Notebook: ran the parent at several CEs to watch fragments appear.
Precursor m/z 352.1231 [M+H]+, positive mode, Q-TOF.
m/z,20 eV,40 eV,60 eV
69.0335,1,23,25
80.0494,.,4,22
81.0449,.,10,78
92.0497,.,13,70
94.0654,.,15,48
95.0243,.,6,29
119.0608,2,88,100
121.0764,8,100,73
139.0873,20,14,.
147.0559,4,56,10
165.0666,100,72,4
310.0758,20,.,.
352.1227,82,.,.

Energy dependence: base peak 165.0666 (C8H9N2O2+) at low CE -> 119.0608 (C7H7N2+) at high CE.
Formula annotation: C17H19ClFN3O2. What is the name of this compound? (2S,3S)-N-(3-chloro-4-fluorophenyl)-2-[1-(propan-2-yl)-1H-pyrazol-5-yl]oxolane-3-carboxamide. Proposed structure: CC(C)n1nccc1C1OCCC1C(=O)Nc1ccc(F)c(Cl)c1.
